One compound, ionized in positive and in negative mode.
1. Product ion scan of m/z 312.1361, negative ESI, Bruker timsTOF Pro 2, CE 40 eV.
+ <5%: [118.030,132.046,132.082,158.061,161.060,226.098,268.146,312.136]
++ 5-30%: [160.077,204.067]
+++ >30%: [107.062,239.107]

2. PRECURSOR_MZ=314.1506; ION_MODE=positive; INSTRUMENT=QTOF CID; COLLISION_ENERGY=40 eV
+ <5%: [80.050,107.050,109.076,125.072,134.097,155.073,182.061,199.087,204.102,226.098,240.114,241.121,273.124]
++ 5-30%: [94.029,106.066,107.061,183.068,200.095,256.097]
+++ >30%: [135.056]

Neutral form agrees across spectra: 313.1434 from 312.1361 as [M-H]-; 313.1433 from 314.1506 as [M+H]+.
Assigned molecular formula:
C17H19N3O3
Can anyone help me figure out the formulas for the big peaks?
from the [M-H]- precursor, 204.067 C11H10NO3-; 160.077 C10H10NO-; 107.062 C6H7N2-
Output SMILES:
Cc1ncc(C(=O)Nc2ccc(CC(C)C(=O)O)cc2)c(C)n1
